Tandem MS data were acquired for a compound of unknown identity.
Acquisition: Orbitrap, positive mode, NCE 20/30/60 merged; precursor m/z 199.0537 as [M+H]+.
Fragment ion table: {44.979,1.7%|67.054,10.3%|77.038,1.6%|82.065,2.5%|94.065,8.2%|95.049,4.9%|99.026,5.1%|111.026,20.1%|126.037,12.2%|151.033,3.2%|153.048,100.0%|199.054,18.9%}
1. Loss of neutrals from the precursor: CH2O2 (formic acid (or H2O + CO)) to 153.048
2. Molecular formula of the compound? C8H10N2O2S
3. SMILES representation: C1CCc2sc(N)nc2C1C(=O)O
